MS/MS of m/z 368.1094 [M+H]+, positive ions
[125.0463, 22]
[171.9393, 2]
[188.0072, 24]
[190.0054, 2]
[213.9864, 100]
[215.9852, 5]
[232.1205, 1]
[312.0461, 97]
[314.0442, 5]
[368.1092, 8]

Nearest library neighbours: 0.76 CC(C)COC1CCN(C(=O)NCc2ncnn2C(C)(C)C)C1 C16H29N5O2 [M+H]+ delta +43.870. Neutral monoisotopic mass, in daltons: 367.1008. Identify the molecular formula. C15H22BrN5O. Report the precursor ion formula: C15H23BrN5O+. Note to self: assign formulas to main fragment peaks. 312.0461 C11H15BrN5O+, 213.9864 C8H9BrNO+, 188.0072 C7H11BrN+, 125.0463 C4H5N4O+. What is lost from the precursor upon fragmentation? C4H8 (butene) to 312.0461. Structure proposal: CC(C)n1cc(Br)cc1C(=O)NCc1ncnn1C(C)(C)C. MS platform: Bruker timsTOF Pro 2. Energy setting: 20 eV. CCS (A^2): 187.2.
